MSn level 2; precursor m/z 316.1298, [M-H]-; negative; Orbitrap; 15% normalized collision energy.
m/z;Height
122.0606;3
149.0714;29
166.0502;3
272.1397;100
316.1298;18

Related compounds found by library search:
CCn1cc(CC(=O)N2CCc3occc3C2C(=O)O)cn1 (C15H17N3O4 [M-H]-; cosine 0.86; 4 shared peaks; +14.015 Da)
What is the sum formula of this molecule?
C16H19N3O4
Peak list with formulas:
272.1397 C15H18N3O2-; 149.0714 C8H9N2O-; 122.0606 C7H8NO-
Neutral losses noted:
CO2 (carbon dioxide) to 272.1397
Can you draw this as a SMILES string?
Cc1nn(C)cc1CCC(=O)N1CCc2occc2C1C(=O)O
